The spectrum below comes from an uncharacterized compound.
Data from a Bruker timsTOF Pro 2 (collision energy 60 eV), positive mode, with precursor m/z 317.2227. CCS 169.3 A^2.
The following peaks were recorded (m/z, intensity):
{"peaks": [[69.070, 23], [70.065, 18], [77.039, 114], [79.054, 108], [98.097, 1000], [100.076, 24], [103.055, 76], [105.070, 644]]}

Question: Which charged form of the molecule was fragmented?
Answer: [M+H]+
Question: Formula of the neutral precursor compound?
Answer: C19H28N2O2
Question: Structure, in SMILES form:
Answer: Cc1ccccc1CC(=O)N1CCC(CN2CCOCC2)CC1
